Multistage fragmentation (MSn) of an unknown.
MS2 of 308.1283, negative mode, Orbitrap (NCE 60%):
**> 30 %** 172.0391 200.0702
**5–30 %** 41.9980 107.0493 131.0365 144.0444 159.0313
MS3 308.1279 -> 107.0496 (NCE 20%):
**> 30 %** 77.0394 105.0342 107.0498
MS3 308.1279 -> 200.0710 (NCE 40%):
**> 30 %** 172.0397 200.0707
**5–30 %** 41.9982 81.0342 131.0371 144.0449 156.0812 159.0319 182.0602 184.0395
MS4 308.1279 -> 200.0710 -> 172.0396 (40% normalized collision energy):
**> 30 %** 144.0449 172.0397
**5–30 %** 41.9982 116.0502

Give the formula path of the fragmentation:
C19H18NO3- -(C12H11NO2)-> C7H7O-
C19H18NO3- -(C7H8O)-> C12H10NO2- -(C2H4)-> C10H6NO2-
{"adduct": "[M-H]-", "formula": "C19H19NO3", "smiles": "O=c1c(CCCOCc2ccccc2)c(O)[nH]c2ccccc12"}
